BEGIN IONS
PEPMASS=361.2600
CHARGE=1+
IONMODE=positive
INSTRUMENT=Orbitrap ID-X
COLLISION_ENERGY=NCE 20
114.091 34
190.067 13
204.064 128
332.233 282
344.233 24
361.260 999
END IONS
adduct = [M+H]+
neutral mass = 360.2525
precursor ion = C20H33N4O2+
fragments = 332.233 C19H30N3O2+; 114.091 C6H12NO+
formula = C20H32N4O2
rdbe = 7
groups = amide, secondary amine, imidazole
smiles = CC(C(=O)N(C)C1CCCCC1)n1cnc2c1CCNC21CCOCC1
